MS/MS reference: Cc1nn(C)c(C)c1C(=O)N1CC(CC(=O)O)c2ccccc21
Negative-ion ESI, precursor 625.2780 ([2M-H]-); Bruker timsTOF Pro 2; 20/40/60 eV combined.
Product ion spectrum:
mass_to_charge: [109.0772, 130.0668, 252.1146, 268.1461, 312.1360]
RelativeIntensity: [3, 2, 2, 34, 100]
ann: ["C6H9N2-", "C9H8N-", "C15H14N3O-", "C16H18N3O-", "C17H18N3O3-"]
